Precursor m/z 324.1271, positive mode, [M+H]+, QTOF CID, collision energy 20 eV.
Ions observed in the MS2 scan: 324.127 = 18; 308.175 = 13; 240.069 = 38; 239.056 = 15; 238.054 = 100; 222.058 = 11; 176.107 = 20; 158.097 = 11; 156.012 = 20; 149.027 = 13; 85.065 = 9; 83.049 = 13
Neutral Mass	323.1191
Precursor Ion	C16H22NO4S+
Formula	C16H21NO4S
Smiles	CC1CC1C(=O)Nc1ccc(S(=O)(=O)CC2CCCO2)cc1
Name	2-methyl-N-{4-[(oxolan-2-yl)methanesulfonyl]phenyl}cyclopropane-1-carboxamide
